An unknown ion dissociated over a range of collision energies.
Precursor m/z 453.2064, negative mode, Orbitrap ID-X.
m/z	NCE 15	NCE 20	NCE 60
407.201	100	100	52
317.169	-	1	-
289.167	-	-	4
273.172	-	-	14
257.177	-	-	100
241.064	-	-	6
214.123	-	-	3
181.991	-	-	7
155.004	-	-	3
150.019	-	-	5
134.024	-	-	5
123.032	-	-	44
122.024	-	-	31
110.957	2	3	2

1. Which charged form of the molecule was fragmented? [M+HCOO]-
2. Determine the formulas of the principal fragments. 407.201 C21H31N2O4S-
3. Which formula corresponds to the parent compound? C21H32N2O4S
4. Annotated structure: CCCCC1CCC(C(=O)Nc2ccc(S(=O)(=O)N3CCOCC3)cc2)CC1
